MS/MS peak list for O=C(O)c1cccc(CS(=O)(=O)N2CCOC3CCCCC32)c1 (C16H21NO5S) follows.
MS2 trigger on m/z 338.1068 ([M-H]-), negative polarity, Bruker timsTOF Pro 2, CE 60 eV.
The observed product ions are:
strong (>30%): 63.961 64.969 90.047 134.034 138.093 140.108
Collision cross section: 195.6
